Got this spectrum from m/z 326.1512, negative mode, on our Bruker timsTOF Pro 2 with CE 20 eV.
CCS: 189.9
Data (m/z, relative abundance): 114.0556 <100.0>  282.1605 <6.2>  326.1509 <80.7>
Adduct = [M-H]-
Candidate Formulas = C18H21N3O3 (+0.6 ppm), C13H22ClN7O (+3.2 ppm), C16H26NO4P (-4.5 ppm), C18H21F4N (-7.8 ppm); 37 CHNOPSFCl formulas within 10 ppm
Formula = C18H21N3O3
Precursor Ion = C18H20N3O3-
Fragments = 282.1605 C17H20N3O-; 114.0556 C5H8NO2-
Smiles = Cc1nn(-c2ccccc2)c(C)c1CC(=O)N1CCC(C(=O)O)C1
